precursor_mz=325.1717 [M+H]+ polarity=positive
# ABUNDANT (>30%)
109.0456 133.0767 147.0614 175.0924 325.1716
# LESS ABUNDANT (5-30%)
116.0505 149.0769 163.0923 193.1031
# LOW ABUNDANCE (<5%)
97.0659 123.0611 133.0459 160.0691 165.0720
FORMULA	C20H21FN2O
PRECURSOR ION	C20H22FN2O+
FRAGMENTS	193.1031 C12H14FO+; 175.0924 C12H12F+; 163.0923 C11H12F+; 160.0691 C11H9F+; 149.0769 C10H10F+; 147.0614 C10H8F+; 133.0459 C9H6F+; 109.0456 C7H6F+
RDBE	11
SMILES	N#Cc1ccc(CNCC2(c3ccc(F)cc3)CCOCC2)cc1
INSTRUMENT	Bruker timsTOF Pro 2
COLLISION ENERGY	20 eV
CCS	183.6
